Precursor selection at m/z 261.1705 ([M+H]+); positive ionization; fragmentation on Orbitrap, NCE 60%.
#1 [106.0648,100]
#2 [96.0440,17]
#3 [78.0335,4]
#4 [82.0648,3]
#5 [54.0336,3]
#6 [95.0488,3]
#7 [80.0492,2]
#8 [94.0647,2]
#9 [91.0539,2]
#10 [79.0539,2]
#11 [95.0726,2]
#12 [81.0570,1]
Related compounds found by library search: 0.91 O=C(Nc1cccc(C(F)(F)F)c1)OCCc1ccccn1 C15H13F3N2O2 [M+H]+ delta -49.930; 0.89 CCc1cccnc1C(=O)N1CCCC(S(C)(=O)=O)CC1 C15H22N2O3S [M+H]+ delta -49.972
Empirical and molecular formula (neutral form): C14H20N4O
Write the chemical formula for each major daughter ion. 106.0648 C7H8N+; 78.0335 C5H4N+
Output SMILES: CC(C)C(O)Cc1cn(C(C)c2ccccn2)nn1
